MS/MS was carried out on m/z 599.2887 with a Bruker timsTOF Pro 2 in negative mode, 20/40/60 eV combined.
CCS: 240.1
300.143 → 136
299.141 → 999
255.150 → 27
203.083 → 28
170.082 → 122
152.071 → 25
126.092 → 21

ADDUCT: [2M-H]-
FORMULA: C17H20N2O3
RDBE: 9
GROUPS: carboxylic acid; amide; benzene ring; indole
SMILES: O=C(NC(Cc1c[nH]c2ccccc12)C(=O)O)C1CCCC1
